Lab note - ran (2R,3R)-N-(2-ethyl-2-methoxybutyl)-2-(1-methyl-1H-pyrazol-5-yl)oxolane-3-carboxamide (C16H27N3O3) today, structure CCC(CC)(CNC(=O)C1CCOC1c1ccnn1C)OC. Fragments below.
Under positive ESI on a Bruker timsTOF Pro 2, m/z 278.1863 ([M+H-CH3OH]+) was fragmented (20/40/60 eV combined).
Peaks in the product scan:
- INTENSE: 153.103, 278.186
- MODERATE: 95.061, 100.112, 122.084, 123.092, 135.092, 168.139
